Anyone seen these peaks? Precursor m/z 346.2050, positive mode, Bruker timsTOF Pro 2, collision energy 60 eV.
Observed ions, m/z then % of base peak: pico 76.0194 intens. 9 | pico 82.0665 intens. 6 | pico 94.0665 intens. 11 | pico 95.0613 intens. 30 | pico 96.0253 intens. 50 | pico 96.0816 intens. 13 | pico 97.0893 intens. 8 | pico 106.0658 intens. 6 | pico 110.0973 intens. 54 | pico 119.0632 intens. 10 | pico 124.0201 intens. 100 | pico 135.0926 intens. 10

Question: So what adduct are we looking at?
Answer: [M+H]+
Question: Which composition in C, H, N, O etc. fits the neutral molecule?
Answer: C18H24FN5O
Question: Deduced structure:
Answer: CN(CC1CCCN(C)C1c1ccnn1C)C(=O)c1ccncc1F
